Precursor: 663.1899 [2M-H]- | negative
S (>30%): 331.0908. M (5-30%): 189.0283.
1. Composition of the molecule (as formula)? C14H15F3N2O4
2. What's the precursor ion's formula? C28H29F6N4O8-
3. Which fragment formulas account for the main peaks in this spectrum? 331.0908 C14H14F3N2O4-, 189.0283 C7H4F3N2O-
4. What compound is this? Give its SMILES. O=C(O)CC1(NC(=O)c2cncc(C(F)(F)F)c2)CCOCC1
5. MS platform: Bruker timsTOF Pro 2
6. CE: 40 eV
7. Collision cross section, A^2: 247.9
